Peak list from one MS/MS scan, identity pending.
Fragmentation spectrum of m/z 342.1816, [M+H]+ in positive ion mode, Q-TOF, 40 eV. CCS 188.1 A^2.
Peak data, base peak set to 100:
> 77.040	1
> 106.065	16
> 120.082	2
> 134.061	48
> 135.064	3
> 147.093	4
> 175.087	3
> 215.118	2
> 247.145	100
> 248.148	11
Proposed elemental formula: C19H23N3O3
Suggested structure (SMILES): CCc1cncc(C(=O)N2CC(OC)CC2COc2cccnc2)c1
